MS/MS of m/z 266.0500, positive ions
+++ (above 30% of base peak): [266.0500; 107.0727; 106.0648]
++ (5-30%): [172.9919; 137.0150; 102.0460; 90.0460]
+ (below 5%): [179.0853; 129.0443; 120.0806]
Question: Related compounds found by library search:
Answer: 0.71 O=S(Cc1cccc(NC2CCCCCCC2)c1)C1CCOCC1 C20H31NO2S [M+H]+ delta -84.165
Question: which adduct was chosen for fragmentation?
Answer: [M+H]+
Question: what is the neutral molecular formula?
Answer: C14H13Cl2N
Question: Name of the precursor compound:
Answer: 4-(3,4-Dichlorophenethyl)aniline
Question: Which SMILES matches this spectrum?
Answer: Nc1ccc(CCc2ccc(Cl)c(Cl)c2)cc1
Question: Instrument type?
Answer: Orbitrap ID-X
Question: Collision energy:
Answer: merged NCE 20/45/60
